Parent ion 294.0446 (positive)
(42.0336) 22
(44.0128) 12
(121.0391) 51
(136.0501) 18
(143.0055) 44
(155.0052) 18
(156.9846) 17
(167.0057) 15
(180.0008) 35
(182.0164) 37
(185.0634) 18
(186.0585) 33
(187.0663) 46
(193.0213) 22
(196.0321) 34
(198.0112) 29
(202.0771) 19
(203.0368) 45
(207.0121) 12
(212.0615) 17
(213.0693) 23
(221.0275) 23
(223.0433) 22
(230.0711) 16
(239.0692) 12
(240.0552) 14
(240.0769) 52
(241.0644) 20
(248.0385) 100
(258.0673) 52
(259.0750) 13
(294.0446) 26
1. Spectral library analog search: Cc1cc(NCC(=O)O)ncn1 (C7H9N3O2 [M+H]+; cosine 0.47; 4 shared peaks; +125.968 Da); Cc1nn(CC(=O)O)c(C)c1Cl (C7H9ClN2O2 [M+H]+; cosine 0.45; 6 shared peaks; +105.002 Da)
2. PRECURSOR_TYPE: [M+H-H2O]+
3. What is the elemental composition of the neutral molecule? C15H15Cl2NO2
4. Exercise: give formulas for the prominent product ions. 259.0750 C15H14ClNO+; 258.0673 C15H13ClNO+; 44.0128 CH2NO+
5. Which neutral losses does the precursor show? Cl (a chlorine radical) to 259.0750, ClH (hydrogen chloride) to 258.0673
6. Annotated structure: CC1CCC2C(=O)N(c3ccc(Cl)c(Cl)c3)C(=O)C2C1
7. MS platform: Orbitrap ID-X
8. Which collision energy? NCE 60%
